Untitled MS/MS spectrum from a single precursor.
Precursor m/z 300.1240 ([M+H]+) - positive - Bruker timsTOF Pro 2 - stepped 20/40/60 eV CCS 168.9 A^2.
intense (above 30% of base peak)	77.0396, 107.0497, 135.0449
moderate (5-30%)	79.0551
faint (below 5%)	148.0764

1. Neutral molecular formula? C17H17NO4
2. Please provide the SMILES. COC(=O)Cc1ccccc1NC(=O)c1ccoc1C1CC1
